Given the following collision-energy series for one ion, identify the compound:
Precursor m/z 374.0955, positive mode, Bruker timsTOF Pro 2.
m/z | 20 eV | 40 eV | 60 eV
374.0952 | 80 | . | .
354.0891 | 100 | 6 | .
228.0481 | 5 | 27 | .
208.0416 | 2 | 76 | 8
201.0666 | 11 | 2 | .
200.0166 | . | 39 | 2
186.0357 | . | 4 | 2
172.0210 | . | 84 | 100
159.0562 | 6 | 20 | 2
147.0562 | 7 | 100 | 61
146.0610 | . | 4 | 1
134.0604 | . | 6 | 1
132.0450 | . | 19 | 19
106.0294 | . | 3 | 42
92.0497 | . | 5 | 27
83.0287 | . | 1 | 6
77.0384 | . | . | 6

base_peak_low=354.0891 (C18H13FN3O4+); base_peak_high=172.0210 (C7H4F2NO2+)
- What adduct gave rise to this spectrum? [M+H]+
- Write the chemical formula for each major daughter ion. 354.0891 C18H13FN3O4+; 228.0481 C10H8F2NO3+; 200.0166 C8H4F2NO3+; 172.0210 C7H4F2NO2+; 132.0450 C8H6NO+; 92.0497 C6H6N+
- Elemental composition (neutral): C18H13F2N3O4
- Annotated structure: C1(F)(F)Oc2ccc(NC(=O)CCn3ncc(=O)c4ccccc43)cc2O1
